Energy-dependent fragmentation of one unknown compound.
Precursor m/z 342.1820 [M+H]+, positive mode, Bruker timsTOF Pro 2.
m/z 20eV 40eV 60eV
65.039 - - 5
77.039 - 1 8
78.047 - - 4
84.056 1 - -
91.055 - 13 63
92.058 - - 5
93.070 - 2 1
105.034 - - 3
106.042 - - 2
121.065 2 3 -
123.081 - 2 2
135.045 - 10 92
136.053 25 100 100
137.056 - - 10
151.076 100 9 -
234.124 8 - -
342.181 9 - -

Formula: C19H23N3O3
Smiles: COc1cccc(Cn2nccc2NC(=O)CC2C=CCC2)c1OC
